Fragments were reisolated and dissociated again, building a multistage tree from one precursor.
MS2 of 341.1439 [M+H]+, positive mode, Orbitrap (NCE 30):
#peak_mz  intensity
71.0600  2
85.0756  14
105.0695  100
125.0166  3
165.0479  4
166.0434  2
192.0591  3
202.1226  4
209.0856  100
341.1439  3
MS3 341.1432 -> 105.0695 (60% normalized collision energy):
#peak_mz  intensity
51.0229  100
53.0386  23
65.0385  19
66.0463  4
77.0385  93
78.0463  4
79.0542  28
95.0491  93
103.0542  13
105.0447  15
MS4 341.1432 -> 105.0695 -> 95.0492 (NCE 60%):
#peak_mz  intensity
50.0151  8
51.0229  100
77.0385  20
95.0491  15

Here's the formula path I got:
C18H21N4OS+ -(C10H12N4OS)-> C8H9+
FORMULA: C18H20N4OS
SMILES: Cc1ccc(CC(=O)N2CCN(c3snc(C)c3C#N)CC2)cc1
